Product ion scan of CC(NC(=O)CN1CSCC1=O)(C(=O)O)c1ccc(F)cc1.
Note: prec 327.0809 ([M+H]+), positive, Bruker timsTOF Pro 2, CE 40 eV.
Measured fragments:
data <- data.frame(mz = c(167.0515, 149.0399, 144.0116, 139.0559, 138.0718, 121.0451, 116.0168, 101.0387, 88.0221),
  intensity = c(8, 2, 17, 21, 28, 100, 74, 5, 85),
  assignment = c(NA, "C9H6FO+", "C5H6NO2S+", "C8H8FO+", "C8H9FN+", "C8H6F+", "C4H6NOS+", "C8H5+", "C3H6NS+"))
CCS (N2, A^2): 173.8
